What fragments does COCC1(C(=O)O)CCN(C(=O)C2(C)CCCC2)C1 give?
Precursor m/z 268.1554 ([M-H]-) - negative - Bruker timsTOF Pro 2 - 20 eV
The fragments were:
126.0925 (Intensität 4)
192.1396 (Intensität 73)
224.1656 (Intensität 31)
268.1557 (Intensität 100)
CCS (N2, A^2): 168.3
